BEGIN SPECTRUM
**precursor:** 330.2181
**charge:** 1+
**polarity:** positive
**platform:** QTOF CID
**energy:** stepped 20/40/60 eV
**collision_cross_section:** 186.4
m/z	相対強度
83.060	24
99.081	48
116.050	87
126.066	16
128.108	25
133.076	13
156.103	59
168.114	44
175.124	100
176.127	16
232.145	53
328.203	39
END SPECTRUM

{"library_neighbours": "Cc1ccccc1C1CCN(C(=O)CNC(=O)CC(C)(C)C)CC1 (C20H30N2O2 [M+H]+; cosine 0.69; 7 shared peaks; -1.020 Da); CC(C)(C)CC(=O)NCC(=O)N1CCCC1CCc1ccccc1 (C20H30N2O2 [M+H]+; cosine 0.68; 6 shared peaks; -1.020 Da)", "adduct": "[M+H]+", "formula": "C19H27N3O2", "precursor_ion": "C19H28N3O2+", "fragments": "232.145 C13H18N3O+; 175.124 C11H15N2+; 156.103 C8H14NO2+; 133.076 C8H9N2+; 128.108 C7H14NO+; 116.050 C8H6N+; 99.081 C6H11O+; 83.060 C4H7N2+", "smiles": "C(C(=O)NCC(=O)N(Cc1ccc(C#N)cc1)C(C)C)C(C)(C)C"}
